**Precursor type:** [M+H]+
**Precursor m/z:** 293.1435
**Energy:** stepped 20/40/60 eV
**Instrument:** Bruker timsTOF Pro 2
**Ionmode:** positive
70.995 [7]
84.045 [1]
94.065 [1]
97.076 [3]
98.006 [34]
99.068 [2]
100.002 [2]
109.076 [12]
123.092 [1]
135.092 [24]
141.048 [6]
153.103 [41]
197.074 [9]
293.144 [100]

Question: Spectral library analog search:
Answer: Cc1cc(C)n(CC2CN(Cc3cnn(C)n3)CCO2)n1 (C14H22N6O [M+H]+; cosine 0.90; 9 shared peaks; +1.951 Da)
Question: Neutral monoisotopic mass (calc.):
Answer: 292.1358
Question: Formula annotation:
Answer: C14H20N4OS
Question: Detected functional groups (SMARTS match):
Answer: tertiary amine; morpholine; pyrazole; thiazole
Question: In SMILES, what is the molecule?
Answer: Cc1cc(C)n(CC2CN(Cc3cscn3)CCO2)n1
